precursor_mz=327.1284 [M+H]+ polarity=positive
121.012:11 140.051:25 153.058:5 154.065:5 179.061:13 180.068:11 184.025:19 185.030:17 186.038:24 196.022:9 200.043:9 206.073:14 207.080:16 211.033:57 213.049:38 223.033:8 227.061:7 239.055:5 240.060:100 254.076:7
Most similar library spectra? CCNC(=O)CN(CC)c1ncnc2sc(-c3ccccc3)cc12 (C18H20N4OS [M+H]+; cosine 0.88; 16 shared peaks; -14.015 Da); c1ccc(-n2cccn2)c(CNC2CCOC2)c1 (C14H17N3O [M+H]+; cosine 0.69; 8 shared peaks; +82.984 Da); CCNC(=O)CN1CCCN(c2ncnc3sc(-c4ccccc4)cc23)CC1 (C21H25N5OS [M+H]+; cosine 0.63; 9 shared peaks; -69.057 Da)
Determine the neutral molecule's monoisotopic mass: 326.1201
So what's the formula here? C17H18N4OS
For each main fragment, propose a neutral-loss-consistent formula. 240.060 C13H10N3S+, 223.033 C13H7N2S+, 213.049 C12H9N2S+, 211.033 C12H7N2S+, 196.022 C12H6NS+
Enter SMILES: CN(C)C(=O)CN(C)c1ncnc2sc(-c3ccccc3)cc12
MS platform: Bruker timsTOF Pro 2
Energy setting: 60 eV
CCS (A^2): 179.1
